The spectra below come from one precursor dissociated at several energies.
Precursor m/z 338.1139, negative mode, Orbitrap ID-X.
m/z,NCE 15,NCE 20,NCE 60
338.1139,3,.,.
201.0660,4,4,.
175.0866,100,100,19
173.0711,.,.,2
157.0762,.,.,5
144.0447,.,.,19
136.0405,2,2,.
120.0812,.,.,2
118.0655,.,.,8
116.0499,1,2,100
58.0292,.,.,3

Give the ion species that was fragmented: [M-H]-. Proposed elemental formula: C18H17N3O4. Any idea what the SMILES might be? CNC(=O)C1Cc2ccccc2N1C(=O)Nc1ccc2c(c1)OCO2.
